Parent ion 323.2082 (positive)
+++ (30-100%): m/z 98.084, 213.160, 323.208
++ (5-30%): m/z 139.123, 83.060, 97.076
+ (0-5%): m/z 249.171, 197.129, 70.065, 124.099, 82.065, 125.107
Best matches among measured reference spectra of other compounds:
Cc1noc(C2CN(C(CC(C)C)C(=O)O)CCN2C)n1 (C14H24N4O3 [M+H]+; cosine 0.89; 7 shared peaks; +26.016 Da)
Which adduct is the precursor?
[M+H]+
Chemical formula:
C16H26N4O3
Structural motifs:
ester; tertiary amine; piperazine
Canonical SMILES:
CCOC(=O)C(CC)N1CCN(Cc2noc(C3CC3)n2)CC1
Which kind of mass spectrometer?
Bruker timsTOF Pro 2
Which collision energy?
stepped 20/40/60 eV
Collision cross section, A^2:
182.5
